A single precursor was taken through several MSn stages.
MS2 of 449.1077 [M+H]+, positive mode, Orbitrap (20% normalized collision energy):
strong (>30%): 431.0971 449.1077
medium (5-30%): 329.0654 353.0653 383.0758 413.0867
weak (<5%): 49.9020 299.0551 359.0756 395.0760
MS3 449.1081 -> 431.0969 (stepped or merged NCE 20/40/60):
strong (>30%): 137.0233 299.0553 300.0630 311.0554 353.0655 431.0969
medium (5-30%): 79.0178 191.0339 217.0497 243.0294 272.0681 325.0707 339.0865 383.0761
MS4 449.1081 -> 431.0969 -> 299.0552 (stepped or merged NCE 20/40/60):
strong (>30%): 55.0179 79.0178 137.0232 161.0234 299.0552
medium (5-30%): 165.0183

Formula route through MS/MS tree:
C21H21O11+ -(H2O)-> C21H19O10+ -(C5H8O4)-> C16H11O6+
Anyone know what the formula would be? C21H20O11
NP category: Shikimates and Phenylpropanoids; Flavonoids
Can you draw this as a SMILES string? O=c1cc(-c2ccc(O)c(O)c2)oc2c(C3OC(CO)C(O)C(O)C3O)c(O)cc(O)c12
Name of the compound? Orientin
Which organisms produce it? Passiflora incarnata, Vitex polygama, Trollius chinensis, Retama sphaerocarpa and others
